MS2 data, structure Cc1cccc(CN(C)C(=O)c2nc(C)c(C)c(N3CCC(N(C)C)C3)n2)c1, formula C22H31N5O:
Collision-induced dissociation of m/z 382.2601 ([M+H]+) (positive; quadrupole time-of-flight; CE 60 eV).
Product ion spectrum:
105.071 100.0 = C8H9+, 79.056 14.4 = C6H7+, 103.055 13.7 = C8H7+, 77.040 12.6 = C6H5+, 189.114 10.9 = C10H13N4+, 203.130 8.0 = C11H15N4+, 174.103 6.9 = C10H12N3+, 204.137 6.3, 148.088 4.5 = C8H10N3+, 172.087 4.4 = C10H10N3+, 176.119 4.3 = C10H14N3+, 175.101 3.2, 162.103 2.9 = C9H12N3+, 146.072 2.4 = C8H8N3+, 205.109 2.3 = C10H13N4O+, 134.072 2.1 = C7H8N3+
CCS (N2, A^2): 195.0
